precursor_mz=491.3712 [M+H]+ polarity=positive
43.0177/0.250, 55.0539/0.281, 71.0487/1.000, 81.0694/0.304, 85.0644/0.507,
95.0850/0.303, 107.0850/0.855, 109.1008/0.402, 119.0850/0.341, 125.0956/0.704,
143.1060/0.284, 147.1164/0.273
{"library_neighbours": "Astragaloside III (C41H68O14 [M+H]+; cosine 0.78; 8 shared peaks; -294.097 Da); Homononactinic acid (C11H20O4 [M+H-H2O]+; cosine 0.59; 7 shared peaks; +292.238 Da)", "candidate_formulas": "C28H52F2O2S (-3.4 ppm), C20H47N10O2P (+3.7 ppm), C30H50O5 (-3.9 ppm); 18 CHNOPSFCl formulas within 5 ppm", "formula": "C30H50O5", "fragments": "125.0956 C8H13O+; 109.1008 C8H13+; 107.0850 C8H11+; 85.0644 C5H9O+; 71.0487 C4H7O+", "class": "Terpene glycosides", "name": "Cycloastragenol", "smiles": "CC(C)(O)C1CCC(C)(C2C(O)CC3(C)C4CC(O)C5C(C)(C)C(O)CCC56CC46CCC23C)O1", "reported_from": "Astragalus dissectus, Astragalus mongholicus and 19 more", "instrument": "Orbitrap ID-X", "collision_energy": "60% (normalized)"}
